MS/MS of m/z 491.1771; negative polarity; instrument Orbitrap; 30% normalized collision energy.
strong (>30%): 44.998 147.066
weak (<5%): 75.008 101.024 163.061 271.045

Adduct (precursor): [M+HCOO]-
What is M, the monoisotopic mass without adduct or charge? 446.1788
What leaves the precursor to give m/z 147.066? C15H20O9
What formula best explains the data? C20H30O11
What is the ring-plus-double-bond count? 6
Which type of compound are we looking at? Benzenoids > Benzene and substituted derivatives
Functional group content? ester, alcohol, methoxy, glycoside, benzene ring
Any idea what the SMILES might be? CCC(C)(O)C(O)C(=O)OCc1ccc(OC2OC(CO)C(O)C(O)C2O)c(OC)c1
